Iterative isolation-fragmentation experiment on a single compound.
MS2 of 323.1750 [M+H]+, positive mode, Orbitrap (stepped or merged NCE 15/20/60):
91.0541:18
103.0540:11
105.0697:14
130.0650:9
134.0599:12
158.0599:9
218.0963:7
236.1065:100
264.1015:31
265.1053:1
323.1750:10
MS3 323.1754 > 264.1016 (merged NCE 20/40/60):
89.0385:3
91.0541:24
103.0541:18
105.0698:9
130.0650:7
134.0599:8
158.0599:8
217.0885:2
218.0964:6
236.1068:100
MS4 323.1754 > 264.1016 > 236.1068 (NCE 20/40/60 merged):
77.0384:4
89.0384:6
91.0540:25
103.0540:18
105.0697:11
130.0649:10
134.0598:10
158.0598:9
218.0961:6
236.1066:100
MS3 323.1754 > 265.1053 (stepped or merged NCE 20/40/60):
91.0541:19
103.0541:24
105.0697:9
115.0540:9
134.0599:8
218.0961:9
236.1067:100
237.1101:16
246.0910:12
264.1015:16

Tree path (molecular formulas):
C20H23N2O2+ -(C3H9N)-> C17H14NO2+ -(CO)-> C16H14NO+
1. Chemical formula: C20H22N2O2
2. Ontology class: Carboxylic acids and derivatives / Amino acids, peptides, and analogues
3. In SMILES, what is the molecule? CC(C)NC(=O)C(Cc1ccccc1)N1Cc2ccccc2C1=O
